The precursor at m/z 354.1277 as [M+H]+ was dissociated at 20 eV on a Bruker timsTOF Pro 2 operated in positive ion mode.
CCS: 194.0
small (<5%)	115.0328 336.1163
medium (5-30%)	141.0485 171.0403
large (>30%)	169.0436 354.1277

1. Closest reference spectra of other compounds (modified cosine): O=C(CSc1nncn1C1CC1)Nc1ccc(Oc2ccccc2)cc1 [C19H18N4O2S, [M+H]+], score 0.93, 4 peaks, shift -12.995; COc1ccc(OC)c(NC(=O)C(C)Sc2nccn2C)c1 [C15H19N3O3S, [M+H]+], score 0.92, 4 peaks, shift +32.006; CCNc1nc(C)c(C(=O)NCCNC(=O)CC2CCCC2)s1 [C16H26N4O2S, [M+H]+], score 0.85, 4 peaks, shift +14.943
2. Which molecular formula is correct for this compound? C19H19N3O2S
3. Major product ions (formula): 336.1163 C19H18N3OS+, 169.0436 C7H9N2OS+, 141.0485 C6H9N2S+
4. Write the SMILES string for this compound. CC(Sc1nccn1C)C(=O)Nc1ccc(Oc2ccccc2)cc1
5. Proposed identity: 2-[(1-methyl-1H-imidazol-2-yl)sulfanyl]-N-(4-phenoxyphenyl)propanamide
